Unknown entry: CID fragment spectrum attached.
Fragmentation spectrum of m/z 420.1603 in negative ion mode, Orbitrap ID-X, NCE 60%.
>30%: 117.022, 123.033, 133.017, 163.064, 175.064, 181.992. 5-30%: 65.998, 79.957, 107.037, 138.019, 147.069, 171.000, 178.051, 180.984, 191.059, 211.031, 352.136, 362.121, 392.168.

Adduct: [M-H]-
Formula: C20H27N3O5S
Smiles: O1c2ccc(S(=O)(=O)N3CCC(C(=O)N4CCCC4)CC3)cc2NC(=O)C1CC
Name: 2-ETHYL-6-{[4-(PYRROLIDINE-1-CARBONYL)PIPERIDIN-1-YL]SULFONYL}-3,4-DIHYDRO-2H-1,4-BENZOXAZIN-3-ONE
